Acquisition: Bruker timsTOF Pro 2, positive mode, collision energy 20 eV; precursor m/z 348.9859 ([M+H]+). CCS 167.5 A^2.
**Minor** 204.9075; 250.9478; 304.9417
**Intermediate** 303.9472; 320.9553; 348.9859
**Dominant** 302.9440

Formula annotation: C11H13BrN2O4S
Rings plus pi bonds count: 6
Deduced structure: CCOC(=O)c1nc(NC(=O)C2CCCO2)sc1Br
